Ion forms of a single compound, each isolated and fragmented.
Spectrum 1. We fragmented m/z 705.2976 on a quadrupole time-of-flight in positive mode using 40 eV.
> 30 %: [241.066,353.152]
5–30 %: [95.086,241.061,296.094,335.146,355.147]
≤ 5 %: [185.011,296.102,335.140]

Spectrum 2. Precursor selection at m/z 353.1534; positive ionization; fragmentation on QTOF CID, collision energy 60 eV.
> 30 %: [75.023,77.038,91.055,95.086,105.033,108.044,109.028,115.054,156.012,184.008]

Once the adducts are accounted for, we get 352.1452 from 705.2976 as [2M+H]+, 352.1461 from 353.1534 as [M+H]+.
formula: C17H24N2O4S
fragments: from the [M+H]+ precursor, 156.012 C6H6NO2S+; 95.086 C7H11+; 91.055 C7H7+; 77.038 C6H5+; 75.023 C6H3+
smiles: C=CCNC(=O)c1cccc(S(=O)(=O)NC2CCC(CO)CC2)c1
name: N-(prop-2-en-1-yl)-3-{[(1s,4s)-4-(hydroxymethyl)cyclohexyl]sulfamoyl}benzamide
